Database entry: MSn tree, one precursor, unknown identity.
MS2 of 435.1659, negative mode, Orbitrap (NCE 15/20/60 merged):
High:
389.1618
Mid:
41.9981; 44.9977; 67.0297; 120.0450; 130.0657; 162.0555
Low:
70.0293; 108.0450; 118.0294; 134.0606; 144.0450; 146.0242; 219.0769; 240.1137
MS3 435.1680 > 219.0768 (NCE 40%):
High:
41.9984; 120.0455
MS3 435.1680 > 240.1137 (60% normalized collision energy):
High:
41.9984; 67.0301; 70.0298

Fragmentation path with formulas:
C23H23N4O5- -(C12H12N2O2)-> C11H11N2O3-
{"adduct": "[M+HCOO]-", "formula": "C22H22N4O3", "smiles": "CC1Oc2ccccc2N(CC(=O)NCc2ccccc2Cn2ccnc2)C1=O"}
